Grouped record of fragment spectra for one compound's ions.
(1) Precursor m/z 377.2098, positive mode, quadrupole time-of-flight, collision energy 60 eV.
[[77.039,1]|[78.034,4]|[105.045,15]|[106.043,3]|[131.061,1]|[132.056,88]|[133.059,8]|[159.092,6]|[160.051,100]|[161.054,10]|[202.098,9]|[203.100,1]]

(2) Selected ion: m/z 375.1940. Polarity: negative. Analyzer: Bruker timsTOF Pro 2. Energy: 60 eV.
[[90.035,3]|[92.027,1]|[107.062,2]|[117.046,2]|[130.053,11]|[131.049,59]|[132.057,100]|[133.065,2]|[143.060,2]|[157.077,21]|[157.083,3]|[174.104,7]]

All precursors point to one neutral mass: 376.2025 from 377.2098 as [M+H]+; 376.2013 from 375.1940 as [M-H]-.
Predicted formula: C21H24N6O
Annotated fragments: from the [M+H]+ precursor, 202.098 C11H12N3O+; 160.051 C8H6N3O+; 159.092 C10H11N2+; 132.056 C7H6N3+
Enter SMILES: Cc1nc2c(cnn2C(C)C)cc1C(=O)NCCCc1nc2ccccc2[nH]1
